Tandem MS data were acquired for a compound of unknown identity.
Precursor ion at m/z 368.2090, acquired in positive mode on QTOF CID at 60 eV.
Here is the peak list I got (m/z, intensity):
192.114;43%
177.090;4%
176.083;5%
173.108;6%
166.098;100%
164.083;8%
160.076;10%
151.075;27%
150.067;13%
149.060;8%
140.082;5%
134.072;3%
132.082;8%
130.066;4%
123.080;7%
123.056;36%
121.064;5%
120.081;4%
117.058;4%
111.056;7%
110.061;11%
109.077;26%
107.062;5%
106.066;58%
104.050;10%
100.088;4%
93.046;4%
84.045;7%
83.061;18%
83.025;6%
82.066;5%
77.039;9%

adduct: [M+H]+
formula: C20H25N5O2
smiles: C1CN(C2CCN(c3ccccc3)C2=O)CCN1c1nc(C)cc(OC)n1
